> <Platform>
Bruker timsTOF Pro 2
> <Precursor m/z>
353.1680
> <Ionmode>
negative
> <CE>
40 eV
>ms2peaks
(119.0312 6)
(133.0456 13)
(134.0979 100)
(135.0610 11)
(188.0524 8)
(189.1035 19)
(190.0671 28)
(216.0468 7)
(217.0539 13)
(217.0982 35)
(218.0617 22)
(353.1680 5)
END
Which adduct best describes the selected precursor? [M-H]-. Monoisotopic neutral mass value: 354.1744. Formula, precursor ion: C21H22FN2O2-. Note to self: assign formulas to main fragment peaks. 217.0982 C12H13N2O2-, 216.0468 C12H7FNO2-, 190.0671 C11H9FNO-, 189.1035 C11H13N2O-, 188.0524 C11H7FNO-, 135.0610 C9H8F-, 134.0979 C9H12N-, 133.0456 C9H6F-. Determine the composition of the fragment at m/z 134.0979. C9H12N-. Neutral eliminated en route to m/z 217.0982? C9H9F. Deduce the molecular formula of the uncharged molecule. C21H23FN2O2. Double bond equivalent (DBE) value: 11. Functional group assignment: amide, benzene ring, aryl fluoride. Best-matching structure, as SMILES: c1(C2(C(=O)NCC(=O)Nc3c(C)cc(C)cc3C)CC2)ccc(F)cc1. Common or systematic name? 2-{[1-(4-fluorophenyl)cyclopropyl]formamido}-N-(2,4,6-trimethylphenyl)acetamide.
